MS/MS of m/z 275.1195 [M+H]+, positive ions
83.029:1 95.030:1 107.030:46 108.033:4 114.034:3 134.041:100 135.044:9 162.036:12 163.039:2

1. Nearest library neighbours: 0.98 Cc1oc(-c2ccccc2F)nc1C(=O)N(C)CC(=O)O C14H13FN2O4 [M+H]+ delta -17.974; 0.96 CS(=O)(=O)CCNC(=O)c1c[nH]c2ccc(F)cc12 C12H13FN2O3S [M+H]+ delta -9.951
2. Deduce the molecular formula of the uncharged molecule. C15H15FN2O2
3. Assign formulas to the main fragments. 162.036 C9H5FNO+, 134.041 C8H5FN+
4. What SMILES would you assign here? N1(C(=O)c2nc(-c3ccccc3F)oc2C)CCCC1
5. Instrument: Bruker timsTOF Pro 2
6. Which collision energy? 60 eV
7. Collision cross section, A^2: 161.1
